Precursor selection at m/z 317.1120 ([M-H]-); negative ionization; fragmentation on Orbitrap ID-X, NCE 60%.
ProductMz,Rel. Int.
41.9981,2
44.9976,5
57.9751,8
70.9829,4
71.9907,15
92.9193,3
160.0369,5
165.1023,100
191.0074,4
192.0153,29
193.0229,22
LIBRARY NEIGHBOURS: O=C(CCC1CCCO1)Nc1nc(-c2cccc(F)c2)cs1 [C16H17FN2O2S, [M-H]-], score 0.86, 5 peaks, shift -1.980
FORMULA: C17H19FN2OS
FRAGMENTS: 193.0229 C9H6FN2S-; 192.0153 C9H5FN2S-; 191.0074 C9H4FN2S-
SMILES: O=C(CCC1CCCC1)Nc1nc(-c2ccc(F)cc2)cs1
